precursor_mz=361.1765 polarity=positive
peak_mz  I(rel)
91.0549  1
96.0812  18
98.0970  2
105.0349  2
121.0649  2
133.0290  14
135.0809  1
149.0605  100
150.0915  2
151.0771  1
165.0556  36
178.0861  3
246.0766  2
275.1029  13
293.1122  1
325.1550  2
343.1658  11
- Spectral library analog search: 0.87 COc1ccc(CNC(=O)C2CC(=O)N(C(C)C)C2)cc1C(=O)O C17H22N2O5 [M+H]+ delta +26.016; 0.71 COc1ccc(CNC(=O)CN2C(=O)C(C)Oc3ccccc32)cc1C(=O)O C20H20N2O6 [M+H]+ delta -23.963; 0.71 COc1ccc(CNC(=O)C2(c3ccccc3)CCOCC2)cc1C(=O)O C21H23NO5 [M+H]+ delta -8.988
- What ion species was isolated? [M+H]+
- What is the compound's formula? C19H24N2O5
- What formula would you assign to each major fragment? 165.0556 C9H9O3+; 149.0605 C9H9O2+; 96.0812 C6H10N+
- Give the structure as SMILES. COc1ccc(CNC(=O)C2CC(=O)N(C3CCCC3)C2)cc1C(=O)O
- Which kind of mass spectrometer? Bruker timsTOF Pro 2
- Energy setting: 40 eV
- Collision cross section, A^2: 182.6
